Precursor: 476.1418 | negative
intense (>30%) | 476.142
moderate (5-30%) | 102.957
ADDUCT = [M+Cl]-
CANDIDATE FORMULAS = C23H27N3O4S (+0.4 ppm), C13H31ClF2N5O5P (+1.0 ppm), C12H27ClF3N7O5 (+2.2 ppm), C19H26F2N5O3P (-3.9 ppm); 93 CHNOPSFCl formulas within 5 ppm
FORMULA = C23H27N3O4S
INSTRUMENT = Orbitrap ID-X
COLLISION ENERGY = 15% (normalized)
